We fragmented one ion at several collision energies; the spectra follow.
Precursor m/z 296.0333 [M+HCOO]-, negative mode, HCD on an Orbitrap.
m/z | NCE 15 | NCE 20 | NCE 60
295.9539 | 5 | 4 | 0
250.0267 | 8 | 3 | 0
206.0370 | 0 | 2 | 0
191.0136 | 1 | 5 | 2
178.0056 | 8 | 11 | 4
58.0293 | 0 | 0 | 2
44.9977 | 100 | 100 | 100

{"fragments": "178.0056 C9H5ClNO-, 44.9977 CHO2-", "formula": "C12H10ClNO3", "smiles": "CCn1cc(C(=O)O)c(=O)c2cc(Cl)ccc21"}
